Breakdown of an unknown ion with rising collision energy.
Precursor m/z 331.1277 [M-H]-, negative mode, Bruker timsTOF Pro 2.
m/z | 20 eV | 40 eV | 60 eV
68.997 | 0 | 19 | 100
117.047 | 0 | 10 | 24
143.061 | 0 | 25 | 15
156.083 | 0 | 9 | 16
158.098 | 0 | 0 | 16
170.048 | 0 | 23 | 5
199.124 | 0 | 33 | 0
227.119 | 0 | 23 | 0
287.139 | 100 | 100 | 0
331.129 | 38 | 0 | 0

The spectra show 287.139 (C14H18F3N2O-) as the strongest signal at low energy, with 68.997 (CF3-) taking its place at high energy.
Which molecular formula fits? C15H19F3N2O3. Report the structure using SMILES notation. N(C(=O)c1cc(C(=O)O)cnc1C)C(CC(C)(C)C)C(F)(F)F.
